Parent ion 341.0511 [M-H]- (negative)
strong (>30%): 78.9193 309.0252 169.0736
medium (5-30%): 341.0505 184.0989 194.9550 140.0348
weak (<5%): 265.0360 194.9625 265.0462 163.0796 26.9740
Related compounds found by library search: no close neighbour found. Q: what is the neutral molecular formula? C14H19BrN2O3. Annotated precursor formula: C14H18BrN2O3-. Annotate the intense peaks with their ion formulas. 309.0252 C13H14BrN2O2-; 169.0736 C8H11NO3-; 78.9193 Br-. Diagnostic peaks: 78.9193 = bromide. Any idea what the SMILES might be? Brc1cnccc1C(=O)NC(C(=O)OC)C(CC)CC. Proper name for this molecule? methyl 2-[(3-bromopyridin-4-yl)formamido]-3-ethylpentanoate. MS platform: Bruker timsTOF Pro 2. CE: stepped 20/40/60 eV. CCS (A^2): 170.3.
